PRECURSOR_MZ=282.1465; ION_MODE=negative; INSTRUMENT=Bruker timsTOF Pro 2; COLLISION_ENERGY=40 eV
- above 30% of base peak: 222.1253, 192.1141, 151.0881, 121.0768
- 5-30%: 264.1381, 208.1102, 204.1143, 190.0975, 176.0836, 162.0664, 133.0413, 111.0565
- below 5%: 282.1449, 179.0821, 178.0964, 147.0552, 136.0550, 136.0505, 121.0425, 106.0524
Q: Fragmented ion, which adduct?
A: [M-H]-
Q: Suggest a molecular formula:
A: C13H21N3O4
Q: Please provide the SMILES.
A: O=C(c1c[nH]nc1C1CCOCC1)N(C)CC(O)CO
